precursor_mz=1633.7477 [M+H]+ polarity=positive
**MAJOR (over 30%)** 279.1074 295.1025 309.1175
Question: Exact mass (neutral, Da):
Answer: 1632.7407
Question: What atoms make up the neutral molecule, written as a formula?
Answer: C74H120O39
Question: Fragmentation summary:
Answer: 309.1175 C12H21O9+; 295.1025 C11H19O9+; 279.1074 C11H19O8+
Question: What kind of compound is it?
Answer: Prenol lipids / Terpene glycosides
Question: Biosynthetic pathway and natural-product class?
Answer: Terpenoids / Triterpenoids / Oleanane triterpenoids
Question: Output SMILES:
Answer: C1(O)C(OC2CCC3(C)C(CCC4(C)C3CC=C3C5CC(C)(C)CCC5(C(=O)OC5OC(CO)C(O)C(O)C5OC5OC(C)C(OC6OCC(O)C(OC7OCC(O)C(O)C7O)C6O)C(O)C5OC5OC(CO)C(O)C(O)C5O)C(O)CC34C)C2(C)C)OC(COC2OCC(O)C(O)C2OC2OCC(O)C(O)C2O)C(O)C1O
Question: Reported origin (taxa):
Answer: Gleditsia sinensis
Question: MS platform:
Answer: Orbitrap ID-X
Question: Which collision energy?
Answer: NCE 20
